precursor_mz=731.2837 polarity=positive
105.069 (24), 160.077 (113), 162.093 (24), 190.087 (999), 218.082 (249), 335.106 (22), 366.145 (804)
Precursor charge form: [2M+H]+
Give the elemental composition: C20H19N3O4
Major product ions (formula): 366.145 C20H20N3O4+, 190.087 C11H12NO2+, 160.077 C10H10NO+
Structural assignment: COc1cccc(-c2noc(C3OCC(=O)N(C)C3c3ccccc3)n2)c1
Instrument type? Bruker timsTOF Pro 2
CE: 40 eV
Collision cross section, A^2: 263.0
